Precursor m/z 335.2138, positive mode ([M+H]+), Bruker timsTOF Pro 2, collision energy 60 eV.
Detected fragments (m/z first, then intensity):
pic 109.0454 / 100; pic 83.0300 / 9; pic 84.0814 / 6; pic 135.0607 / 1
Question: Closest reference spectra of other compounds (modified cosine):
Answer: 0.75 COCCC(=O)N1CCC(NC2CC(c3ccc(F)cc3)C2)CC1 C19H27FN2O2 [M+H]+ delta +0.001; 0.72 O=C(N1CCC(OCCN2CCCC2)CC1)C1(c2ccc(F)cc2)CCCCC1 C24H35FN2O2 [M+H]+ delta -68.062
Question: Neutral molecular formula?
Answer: C19H27FN2O2
Question: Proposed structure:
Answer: CCOC1CCN(C(=O)NC(c2ccc(F)cc2)C2CCC2)CC1
